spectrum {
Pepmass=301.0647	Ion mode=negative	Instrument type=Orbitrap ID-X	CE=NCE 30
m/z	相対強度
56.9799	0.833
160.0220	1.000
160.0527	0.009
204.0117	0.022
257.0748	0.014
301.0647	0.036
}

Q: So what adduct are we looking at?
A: [M-H]-
Q: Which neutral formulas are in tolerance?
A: C13H16FO5P (+0.1 ppm), C15H14N2O3S (-1.8 ppm), C12H12F2N2O5 (+1.8 ppm), C23H10O (-3.9 ppm), C11H17ClF2O5 (-4.2 ppm); 31 CHNOPSFCl formulas within 5 ppm
Q: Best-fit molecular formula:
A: C15H14N2O3S
Q: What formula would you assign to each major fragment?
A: 160.0220 C9H6NS-
Q: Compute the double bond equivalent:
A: 10
Q: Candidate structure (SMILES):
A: O=C(O)C1CCN(C(=O)c2cc(-c3ccccc3)ns2)C1
